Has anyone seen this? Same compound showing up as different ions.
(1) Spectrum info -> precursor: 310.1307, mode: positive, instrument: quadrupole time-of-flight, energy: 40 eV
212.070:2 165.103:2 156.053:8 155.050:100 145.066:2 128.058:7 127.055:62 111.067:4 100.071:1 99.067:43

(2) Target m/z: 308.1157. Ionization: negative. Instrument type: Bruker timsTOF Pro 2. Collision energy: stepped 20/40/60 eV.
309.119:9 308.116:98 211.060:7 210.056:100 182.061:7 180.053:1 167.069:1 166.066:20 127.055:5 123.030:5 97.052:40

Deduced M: 309.1234 from 310.1307 as [M+H]+, 309.1230 from 308.1157 as [M-H]-.
- Provide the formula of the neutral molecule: C16H15N5O2
- Identify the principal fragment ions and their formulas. from the [M+H]+ precursor, 155.050 C11H7O+; 127.055 C10H7+; 111.067 C4H7N4+; 99.067 C3H7N4+
- Output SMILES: Cc1nc(NC(=O)CNC(=O)c2ccc3ccccc3c2)n[nH]1
